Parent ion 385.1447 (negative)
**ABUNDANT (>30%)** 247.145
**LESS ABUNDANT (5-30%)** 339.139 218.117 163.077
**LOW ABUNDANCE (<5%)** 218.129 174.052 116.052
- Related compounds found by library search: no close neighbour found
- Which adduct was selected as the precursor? [M+HCOO]-
- Formula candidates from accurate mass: C16H30ClFS2 (+1.0 ppm), C13H22F6O3 (-2.4 ppm), C16H24N2O4S (+2.4 ppm), C17H25FN2S2 (+6.4 ppm); 60 CHNOPSFCl formulas within 10 ppm
- What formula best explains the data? C16H24N2O4S
- Which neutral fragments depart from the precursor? CH2O2 (formic acid from the adduct) to 339.139
- Please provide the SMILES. CCS(=O)(=O)N1CCC(NC(=O)c2ccc(C)c(OC)c2)CC1
- Give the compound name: N-[1-(ethanesulfonyl)piperidin-4-yl]-3-methoxy-4-methylbenzamide
- Instrument: Bruker timsTOF Pro 2
- Collision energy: 40 eV
- Collision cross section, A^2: 191.1
